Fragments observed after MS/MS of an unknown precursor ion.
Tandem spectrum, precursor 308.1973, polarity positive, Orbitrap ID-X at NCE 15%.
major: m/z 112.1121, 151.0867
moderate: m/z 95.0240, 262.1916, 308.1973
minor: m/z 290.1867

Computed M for [M+H]+: 308.1973 - 1.0073 = 307.1900
5 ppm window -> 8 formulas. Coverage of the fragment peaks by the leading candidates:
C9H25N9OS -0.8 ppm, 41%
C16H25N3O3 +1.4 ppm, 100%
C14H27F2N3S +2.1 ppm, 40%
C13H26FN3O4 -2.3 ppm, 40%
The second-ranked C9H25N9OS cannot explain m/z 262.1916, whereas C16H25N3O3 assigns it as C15H24N3O+.
Best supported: C16H25N3O3, mass error +1.4 ppm, RDBE 6.
Main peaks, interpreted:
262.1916 C15H24N3O+, loss of formic acid (or H2O + CO) (CH2O2)
151.0867 C8H11N2O+, loss of C8H15NO2
112.1121 C7H14N+, loss of C9H12N2O3
95.0240 C4H3N2O+, loss of C12H23NO2
Each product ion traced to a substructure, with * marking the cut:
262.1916 *C1(NC(=O)c2cnn(C(C)(C)C)c2)CCCCCC1
151.0867 *C(=O)c1cnn(C(C)(C)C)c1
112.1121 *NC1(*)CCCCCC1
95.0240 *C(=O)c1cnn(*)c1
With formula C16H25N3O3, the structure that explains the spectrum is CC(C)(C)n1cc(C(=O)NC2(C(=O)O)CCCCCC2)cn1.
